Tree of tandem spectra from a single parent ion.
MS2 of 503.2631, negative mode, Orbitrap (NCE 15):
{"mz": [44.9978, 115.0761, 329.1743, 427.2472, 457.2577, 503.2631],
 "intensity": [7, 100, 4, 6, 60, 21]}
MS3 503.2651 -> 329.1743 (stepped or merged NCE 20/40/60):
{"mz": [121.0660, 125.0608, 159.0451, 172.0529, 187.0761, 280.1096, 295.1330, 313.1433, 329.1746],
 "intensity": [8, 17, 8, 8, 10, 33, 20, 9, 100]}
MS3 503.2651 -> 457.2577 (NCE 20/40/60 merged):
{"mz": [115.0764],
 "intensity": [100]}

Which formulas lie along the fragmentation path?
C28H39O8- -(C8H14O4)-> C20H25O4-
C28H39O8- -(CH2O2)-> C27H37O6-
{"adduct": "[M+HCOO]-", "formula": "C27H38O6", "smiles": "CC(C)(C)CC(=O)OCC(=O)C1(O)CCC2C3CCC4=CC(=O)C=CC4(C)C3C(O)CC21C", "name": "prednisolone tebutate"}
